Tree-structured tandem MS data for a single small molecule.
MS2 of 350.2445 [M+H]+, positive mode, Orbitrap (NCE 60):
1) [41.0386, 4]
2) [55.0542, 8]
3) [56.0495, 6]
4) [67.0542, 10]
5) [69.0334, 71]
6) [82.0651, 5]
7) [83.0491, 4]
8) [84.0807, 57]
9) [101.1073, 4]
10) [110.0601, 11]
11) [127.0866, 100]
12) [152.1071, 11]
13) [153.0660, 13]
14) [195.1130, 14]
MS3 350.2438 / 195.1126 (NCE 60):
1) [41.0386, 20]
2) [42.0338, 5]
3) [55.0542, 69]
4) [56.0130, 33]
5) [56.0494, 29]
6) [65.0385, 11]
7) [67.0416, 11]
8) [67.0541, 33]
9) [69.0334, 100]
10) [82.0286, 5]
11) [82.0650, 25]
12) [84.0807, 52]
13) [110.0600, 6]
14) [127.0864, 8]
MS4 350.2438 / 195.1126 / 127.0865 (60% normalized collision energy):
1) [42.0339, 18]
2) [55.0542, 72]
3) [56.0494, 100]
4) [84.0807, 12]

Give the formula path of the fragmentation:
C19H32N3O3+, minus C9H17NO gives C10H15N2O2+, minus C4H4O gives C6H11N2O+
{"formula": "C19H31N3O3", "smiles": "CC(C)(CNC(=O)NC1CCN(C(=O)C2CC2)CC1)C1=CCOCC1"}
